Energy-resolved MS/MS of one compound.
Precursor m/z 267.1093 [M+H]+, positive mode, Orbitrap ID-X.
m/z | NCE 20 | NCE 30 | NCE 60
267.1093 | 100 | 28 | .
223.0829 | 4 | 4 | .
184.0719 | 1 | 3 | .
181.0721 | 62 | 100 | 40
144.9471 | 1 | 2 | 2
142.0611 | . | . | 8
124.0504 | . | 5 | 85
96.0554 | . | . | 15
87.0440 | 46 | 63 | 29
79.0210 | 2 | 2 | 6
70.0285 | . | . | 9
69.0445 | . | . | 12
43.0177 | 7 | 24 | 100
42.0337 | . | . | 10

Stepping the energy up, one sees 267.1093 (C11H15N4O4+) lose its lead to 43.0177 (C2H3O+).
{"fragments": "181.0721 C7H9N4O2+, 87.0440 C4H7O2+, 43.0177 C2H3O+", "formula": "C11H14N4O4", "smiles": "Cn1c(=O)c2c(ncn2CC2OCCO2)n(C)c1=O", "name": "Doxofylline"}
